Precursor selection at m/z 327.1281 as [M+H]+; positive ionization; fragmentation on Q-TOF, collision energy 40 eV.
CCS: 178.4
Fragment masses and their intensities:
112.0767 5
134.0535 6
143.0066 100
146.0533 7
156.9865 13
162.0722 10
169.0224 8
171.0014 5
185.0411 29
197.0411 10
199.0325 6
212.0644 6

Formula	C16H20ClFN2O2
Smiles	CCN1CCC(NC2CCOC2c2ccc(Cl)c(F)c2)C1=O
